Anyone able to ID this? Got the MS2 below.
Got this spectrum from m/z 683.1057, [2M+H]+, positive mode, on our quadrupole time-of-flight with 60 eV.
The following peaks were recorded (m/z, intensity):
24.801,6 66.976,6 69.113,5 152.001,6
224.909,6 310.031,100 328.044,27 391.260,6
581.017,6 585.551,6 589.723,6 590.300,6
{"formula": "C13H15N3O4S2", "rdbe": "8", "smiles": "n1nc(CC)sc1NS(=O)(=O)c1ccc(C)c(C(=O)OC)c1"}
